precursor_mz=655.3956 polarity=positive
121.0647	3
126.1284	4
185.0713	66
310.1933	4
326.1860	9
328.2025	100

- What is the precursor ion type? [2M+H]+
- what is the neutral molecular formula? C19H25N3O2
- Annotate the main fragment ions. 328.2025 C19H26N3O2+, 326.1860 C19H24N3O2+, 310.1933 C19H24N3O+, 185.0713 C11H9N2O+, 126.1284 C8H16N+
- What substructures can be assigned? amide, alcohol, benzene ring, pyrazole
- SMILES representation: Cn1cc(C(=O)N2CCC(O)CC(C)(C)C2)c(-c2ccccc2)n1
- Instrument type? Bruker timsTOF Pro 2
- CE: stepped 20/40/60 eV
- CCS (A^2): 254.7
